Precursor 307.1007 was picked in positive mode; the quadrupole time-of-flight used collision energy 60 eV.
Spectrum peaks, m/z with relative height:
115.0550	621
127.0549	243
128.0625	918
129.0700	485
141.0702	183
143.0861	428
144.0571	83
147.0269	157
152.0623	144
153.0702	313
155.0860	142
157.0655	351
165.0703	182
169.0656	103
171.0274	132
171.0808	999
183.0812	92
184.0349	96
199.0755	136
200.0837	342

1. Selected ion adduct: [M+H]+
2. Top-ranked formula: C16H18O4S
3. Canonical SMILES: O=c1cc(CSCC(O)CO)c2cc3c(cc2o1)CCC3
